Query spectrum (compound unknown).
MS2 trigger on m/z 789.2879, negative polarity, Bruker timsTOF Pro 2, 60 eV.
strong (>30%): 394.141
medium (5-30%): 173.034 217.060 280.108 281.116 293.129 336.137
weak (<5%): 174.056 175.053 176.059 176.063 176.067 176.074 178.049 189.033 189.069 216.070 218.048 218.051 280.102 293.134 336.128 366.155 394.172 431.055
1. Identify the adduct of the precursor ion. [2M-H]-
2. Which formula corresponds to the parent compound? C21H21N3O5
3. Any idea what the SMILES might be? CC1Oc2ccc(NC(=O)COc3cccc(N4CCCC4=O)c3)cc2NC1=O
4. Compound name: N-(2-methyl-3-oxo-3,4-dihydro-2H-1,4-benzoxazin-6-yl)-2-[3-(2-oxopyrrolidin-1-yl)phenoxy]acetamide
